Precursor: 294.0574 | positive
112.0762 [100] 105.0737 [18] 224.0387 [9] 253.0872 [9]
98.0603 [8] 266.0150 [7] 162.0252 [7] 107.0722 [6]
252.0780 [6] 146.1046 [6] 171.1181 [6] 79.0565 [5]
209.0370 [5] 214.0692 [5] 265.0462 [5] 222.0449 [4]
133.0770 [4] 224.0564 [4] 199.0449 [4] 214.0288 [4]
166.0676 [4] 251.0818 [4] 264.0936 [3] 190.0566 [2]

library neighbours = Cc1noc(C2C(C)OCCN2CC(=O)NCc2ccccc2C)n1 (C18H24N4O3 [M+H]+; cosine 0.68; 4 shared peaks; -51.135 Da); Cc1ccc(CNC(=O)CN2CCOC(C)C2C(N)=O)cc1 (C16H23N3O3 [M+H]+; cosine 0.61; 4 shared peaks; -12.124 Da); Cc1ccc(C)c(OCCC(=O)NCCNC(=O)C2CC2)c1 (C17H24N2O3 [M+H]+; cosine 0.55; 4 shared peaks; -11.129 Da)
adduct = [M+Na]+
formula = C12H14FNO3S
groups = amide, sulfone, benzene ring, aryl fluoride
smiles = C(CNC(=O)C1CC1)S(=O)(=O)c1ccccc1F
name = N-[2-(2-fluorobenzenesulfonyl)ethyl]cyclopropanecarboxamide
instrument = Bruker timsTOF Pro 2
collision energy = 40 eV
ccs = 163.0
